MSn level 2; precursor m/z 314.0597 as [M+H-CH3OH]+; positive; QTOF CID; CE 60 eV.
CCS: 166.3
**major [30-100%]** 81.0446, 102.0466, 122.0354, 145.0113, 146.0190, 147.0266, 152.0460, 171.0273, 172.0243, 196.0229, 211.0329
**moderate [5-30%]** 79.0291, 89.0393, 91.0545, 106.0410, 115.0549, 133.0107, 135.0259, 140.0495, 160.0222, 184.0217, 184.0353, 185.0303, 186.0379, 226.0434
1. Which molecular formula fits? C16H15N3O4S
2. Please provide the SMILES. COCc1c(C(=O)Nc2ccn(CC(=O)O)n2)sc2ccccc12
